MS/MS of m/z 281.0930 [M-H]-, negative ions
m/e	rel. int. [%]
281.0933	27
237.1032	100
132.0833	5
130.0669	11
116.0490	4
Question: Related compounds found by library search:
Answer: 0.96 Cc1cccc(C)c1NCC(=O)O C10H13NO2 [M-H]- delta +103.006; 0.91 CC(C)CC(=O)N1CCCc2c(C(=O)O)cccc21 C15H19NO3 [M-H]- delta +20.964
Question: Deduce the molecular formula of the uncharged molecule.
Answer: C16H14N2O3
Question: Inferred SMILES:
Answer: CC1Cc2ccccc2N1C(=O)c1ccc(C(=O)O)nc1
Question: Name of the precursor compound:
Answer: 5-(2-methyl-2,3-dihydro-1H-indole-1-carbonyl)pyridine-2-carboxylic acid
Question: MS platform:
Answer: Bruker timsTOF Pro 2
Question: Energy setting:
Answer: 20/40/60 eV combined
Question: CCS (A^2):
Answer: 176.3
